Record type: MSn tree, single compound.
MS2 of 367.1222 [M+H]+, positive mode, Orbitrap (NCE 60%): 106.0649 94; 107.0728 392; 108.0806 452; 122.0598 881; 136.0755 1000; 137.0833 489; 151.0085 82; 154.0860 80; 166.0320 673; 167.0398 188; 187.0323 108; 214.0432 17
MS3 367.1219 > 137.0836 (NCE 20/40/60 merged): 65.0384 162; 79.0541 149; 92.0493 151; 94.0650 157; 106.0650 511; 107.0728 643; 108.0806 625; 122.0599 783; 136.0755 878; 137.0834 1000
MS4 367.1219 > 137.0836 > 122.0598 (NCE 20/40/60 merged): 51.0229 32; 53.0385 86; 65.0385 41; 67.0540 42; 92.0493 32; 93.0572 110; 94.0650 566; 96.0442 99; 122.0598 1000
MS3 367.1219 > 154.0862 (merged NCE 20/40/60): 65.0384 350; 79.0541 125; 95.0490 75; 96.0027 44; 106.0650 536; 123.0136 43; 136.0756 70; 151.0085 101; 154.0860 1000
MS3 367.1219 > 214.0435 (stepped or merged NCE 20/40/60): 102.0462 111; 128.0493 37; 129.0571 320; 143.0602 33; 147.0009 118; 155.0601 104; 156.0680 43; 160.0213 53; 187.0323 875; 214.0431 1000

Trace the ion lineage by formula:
C19H19N4O2S+ -(C11H8N3OS)-> C8H11NO+ -(CH3)-> C7H8NO+
C19H19N4O2S+ -(C8H11NO2)-> C11H8N3S+
1. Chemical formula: C19H18N4O2S
2. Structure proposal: COc1ccnc(C[S+]([O-])c2nc3ccc(-n4cccc4)cc3[nH]2)c1C
